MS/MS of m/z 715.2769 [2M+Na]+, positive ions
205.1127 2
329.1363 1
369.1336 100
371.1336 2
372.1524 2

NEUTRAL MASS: 346.1441
FORMULA: C17H19FN4O3
INSTRUMENT: Bruker timsTOF Pro 2
COLLISION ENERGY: 40 eV
CCS: 247.2
